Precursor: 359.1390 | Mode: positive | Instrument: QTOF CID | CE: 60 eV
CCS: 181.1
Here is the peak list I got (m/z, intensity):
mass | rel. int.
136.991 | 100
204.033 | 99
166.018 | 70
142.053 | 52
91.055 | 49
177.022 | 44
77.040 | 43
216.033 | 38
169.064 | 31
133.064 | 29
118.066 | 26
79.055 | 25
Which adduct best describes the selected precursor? [M+H]+. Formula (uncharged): C17H19ClN6O. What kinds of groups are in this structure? methoxy, aniline nitrogen, nitrile, pyridine, pyrrolidine, aryl chloride. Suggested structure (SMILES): COCc1n[nH]c(C2CN(c3ccc(Cl)c(C#N)n3)CC2C2CC2)n1.
